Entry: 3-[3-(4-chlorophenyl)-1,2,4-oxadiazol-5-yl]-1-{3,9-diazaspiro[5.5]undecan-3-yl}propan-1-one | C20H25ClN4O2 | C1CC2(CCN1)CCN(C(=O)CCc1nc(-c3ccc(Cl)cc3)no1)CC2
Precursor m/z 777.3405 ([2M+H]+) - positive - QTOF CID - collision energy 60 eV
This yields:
strong (>30%): 237.160
medium (5-30%): 138.128 [C9H16N+] 155.154 [C9H19N2+]
weak (<5%): 207.032 [C10H8ClN2O+]
CCS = 270.9
